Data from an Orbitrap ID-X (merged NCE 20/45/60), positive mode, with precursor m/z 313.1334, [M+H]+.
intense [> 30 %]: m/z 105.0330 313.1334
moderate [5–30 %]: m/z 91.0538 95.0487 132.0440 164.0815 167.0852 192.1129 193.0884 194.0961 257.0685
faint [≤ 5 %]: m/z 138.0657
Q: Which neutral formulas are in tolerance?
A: C21H16N2O (-0.4 ppm), C10H21FN4O4S (-2.0 ppm), C11H22F2N4S2 (+2.3 ppm), C9H19F2N6O2P (-4.5 ppm); 21 CHNOPSFCl formulas within 5 ppm
Q: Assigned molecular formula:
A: C21H16N2O
Q: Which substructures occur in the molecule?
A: benzene ring; imidazole
Q: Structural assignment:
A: O=c1n(-c2ccccc2)cc(-c2ccccc2)n1-c1ccccc1
